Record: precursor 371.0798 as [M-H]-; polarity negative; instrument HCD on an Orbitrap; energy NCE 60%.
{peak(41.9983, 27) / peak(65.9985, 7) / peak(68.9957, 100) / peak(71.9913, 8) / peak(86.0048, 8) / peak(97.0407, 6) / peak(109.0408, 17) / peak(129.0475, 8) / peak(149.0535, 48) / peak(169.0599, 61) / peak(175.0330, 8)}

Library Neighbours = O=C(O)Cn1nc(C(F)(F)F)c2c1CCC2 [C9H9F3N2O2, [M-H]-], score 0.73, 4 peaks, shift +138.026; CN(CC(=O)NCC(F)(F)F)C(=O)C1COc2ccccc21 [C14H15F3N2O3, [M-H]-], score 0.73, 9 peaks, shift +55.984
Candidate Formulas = C15H15F3N4O2S (+0.8 ppm), C11H20F4O7S (+1.3 ppm), C12H16F4N4O3S (-2.3 ppm), C11H14FN8O4P (+3.0 ppm); 75 CHNOPSFCl formulas within 5 ppm
Formula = C15H15F3N4O2S
Fragments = 169.0599 C5H8F3N2O-; 149.0535 C5H7F2N2O-; 68.9957 CF3-
Rdbe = 9
Groups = amide; urea; benzene ring; trifluoromethyl
Smiles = CC(NC(=O)Nc1csnc1-c1ccccc1)C(=O)NCC(F)(F)F
